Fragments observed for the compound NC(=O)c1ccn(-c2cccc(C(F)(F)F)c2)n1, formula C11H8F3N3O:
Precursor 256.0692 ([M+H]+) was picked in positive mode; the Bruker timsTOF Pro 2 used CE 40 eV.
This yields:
142.053|41.4 [C9H6N2+]
145.027|22.8 [C7H4F3+]
164.033|6.0
184.037|13.3
191.043|67.7
239.043|100.0 [C11H6F3N2O+]
Collision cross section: 155.1
